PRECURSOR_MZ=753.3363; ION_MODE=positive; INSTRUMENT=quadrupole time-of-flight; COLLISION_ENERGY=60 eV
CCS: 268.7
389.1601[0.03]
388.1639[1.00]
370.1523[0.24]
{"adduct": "[2M+Na]+", "formula": "C21H23N3O3", "fragments": "388.1639 C21H23N3NaO3+; 370.1523 C21H21N3NaO2+"}
